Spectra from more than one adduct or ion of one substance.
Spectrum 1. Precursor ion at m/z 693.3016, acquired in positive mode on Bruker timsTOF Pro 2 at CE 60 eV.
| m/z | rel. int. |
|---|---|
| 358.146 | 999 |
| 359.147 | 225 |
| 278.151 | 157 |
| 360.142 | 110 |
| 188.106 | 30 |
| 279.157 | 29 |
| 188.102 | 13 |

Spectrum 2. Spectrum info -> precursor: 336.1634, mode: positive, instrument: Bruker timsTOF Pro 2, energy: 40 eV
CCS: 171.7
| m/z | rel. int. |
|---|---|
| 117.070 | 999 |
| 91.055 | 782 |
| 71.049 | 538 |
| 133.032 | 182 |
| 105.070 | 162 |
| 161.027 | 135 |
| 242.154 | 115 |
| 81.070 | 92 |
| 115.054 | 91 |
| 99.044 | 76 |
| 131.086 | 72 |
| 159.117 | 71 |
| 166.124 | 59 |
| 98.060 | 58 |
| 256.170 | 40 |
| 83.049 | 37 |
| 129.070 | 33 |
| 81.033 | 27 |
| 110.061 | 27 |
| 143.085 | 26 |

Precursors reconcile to 335.1562 from 693.3016 as [2M+Na]+, 335.1561 from 336.1634 as [M+H]+.
Which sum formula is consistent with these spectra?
C18H25NO3S
What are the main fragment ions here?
from the [M+H]+ precursor, 161.027 C6H9O3S+; 133.032 C5H9O2S+; 117.070 C9H9+; 105.070 C8H9+; 91.055 C7H7+
Canonical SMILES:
C1(C)C(Cc2ccccc2)CCN1C(=O)C1(S(C)(=O)=O)CCC1
Record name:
3-benzyl-1-(1-methanesulfonylcyclobutanecarbonyl)-2-methylpyrrolidine
